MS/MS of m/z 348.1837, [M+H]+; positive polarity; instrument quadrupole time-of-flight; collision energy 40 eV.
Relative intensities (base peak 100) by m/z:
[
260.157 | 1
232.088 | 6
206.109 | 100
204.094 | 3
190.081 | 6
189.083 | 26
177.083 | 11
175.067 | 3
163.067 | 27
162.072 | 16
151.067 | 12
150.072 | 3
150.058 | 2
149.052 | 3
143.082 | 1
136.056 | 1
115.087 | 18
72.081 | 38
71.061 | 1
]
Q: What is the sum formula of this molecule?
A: C17H22FN5O2
Q: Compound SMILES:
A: c1ccc(F)c(C#N)c1N1CCN(C(=O)C(CCC)NC(N)=O)CC1
